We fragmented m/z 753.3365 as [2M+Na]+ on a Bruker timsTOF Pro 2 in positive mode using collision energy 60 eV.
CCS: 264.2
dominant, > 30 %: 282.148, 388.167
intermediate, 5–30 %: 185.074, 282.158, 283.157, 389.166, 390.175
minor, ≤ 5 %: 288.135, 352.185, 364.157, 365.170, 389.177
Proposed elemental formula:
C21H23N3O3
Annotate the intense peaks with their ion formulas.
282.148 C18H20NO2+
Anyone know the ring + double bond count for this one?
12
Putative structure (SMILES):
n1nc(C)oc1CN1CCc2cc(OC)c(OC)cc2C1c1ccccc1
